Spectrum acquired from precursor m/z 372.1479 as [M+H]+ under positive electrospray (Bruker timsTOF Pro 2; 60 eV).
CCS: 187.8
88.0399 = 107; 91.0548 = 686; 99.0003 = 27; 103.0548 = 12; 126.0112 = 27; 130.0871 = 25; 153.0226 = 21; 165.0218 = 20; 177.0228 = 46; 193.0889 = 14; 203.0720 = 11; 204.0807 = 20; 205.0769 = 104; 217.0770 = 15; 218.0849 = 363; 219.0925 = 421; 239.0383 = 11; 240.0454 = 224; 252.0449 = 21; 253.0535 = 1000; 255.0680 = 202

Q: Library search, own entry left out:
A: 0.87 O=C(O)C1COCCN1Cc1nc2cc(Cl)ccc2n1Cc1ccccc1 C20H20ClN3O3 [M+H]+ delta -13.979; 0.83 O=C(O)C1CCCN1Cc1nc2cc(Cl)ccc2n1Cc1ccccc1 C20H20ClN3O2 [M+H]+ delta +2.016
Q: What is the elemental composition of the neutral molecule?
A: C20H22ClN3O2
Q: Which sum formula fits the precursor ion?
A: C20H23ClN3O2+
Q: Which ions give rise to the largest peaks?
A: 253.0535 C15H10ClN2+; 219.0925 C15H11N2+; 91.0548 C7H7+
Q: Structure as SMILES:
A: CC(C)N(CC(=O)O)Cc1nc2cc(Cl)ccc2n1Cc1ccccc1
